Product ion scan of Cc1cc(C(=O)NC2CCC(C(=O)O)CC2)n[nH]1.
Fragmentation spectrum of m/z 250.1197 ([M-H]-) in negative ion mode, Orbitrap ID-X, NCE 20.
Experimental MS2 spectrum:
[
250.1207/100 [C12H16N3O3-];
232.1099/45 [C12H14N3O2-];
124.0519/17 [C5H6N3O-];
147.0932/9;
81.0458/4 [C4H5N2-];
125.0611/4 [C7H9O2-]
]
